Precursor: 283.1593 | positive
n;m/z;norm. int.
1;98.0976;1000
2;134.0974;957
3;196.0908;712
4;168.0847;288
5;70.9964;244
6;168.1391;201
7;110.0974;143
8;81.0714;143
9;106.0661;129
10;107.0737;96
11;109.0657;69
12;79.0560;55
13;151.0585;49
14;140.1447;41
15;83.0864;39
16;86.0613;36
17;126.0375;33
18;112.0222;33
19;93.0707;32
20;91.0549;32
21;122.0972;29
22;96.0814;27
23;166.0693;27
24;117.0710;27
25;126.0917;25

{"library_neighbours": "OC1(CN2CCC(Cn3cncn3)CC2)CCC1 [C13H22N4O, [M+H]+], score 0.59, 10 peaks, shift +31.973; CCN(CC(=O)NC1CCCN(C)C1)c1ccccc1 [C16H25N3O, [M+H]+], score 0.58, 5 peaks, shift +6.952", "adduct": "[M+H]+", "formula": "C13H22N4OS", "fragments": "196.0908 C9H14N3S+; 168.1391 C10H18NO+; 134.0974 C9H12N+; 110.0974 C7H12N+; 98.0976 C6H12N+", "smiles": "CCCNC(=O)C1(NCc2csnn2)CCCCC1", "name": "N-propyl-1-{[(1,2,3-thiadiazol-4-yl)methyl]amino}cyclohexane-1-carboxamide", "instrument": "Bruker timsTOF Pro 2", "collision_energy": "40 eV", "ccs": "169.6"}
